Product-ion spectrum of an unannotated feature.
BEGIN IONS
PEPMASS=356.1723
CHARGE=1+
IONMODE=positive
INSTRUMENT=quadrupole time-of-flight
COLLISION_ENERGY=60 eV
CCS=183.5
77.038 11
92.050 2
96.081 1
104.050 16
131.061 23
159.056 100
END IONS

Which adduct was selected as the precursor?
[M+H]+
Top-ranked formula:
C18H21N5O3
Molecular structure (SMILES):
Cc1ccn2ncc(C(=O)N3CCCC(O)(Cc4nc(C)no4)C3)c2c1
